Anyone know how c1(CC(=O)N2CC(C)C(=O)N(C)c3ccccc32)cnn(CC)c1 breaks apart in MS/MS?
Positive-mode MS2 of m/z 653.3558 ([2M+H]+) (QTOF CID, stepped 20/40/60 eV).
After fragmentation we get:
mass/charge,norm. int.
191.117,14
271.156,9
327.181,100
